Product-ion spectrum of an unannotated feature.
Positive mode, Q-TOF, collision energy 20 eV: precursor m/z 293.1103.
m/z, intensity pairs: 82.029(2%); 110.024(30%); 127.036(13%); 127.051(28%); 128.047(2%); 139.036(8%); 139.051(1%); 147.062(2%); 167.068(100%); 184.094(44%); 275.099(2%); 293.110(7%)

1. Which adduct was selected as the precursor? [M+H]+
2. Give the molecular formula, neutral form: C15H14F2N2O2
3. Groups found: amide, benzene ring, aryl fluoride
4. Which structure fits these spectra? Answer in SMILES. O=C(Cc1ccon1)NCC1(c2ccc(F)cc2F)CC1
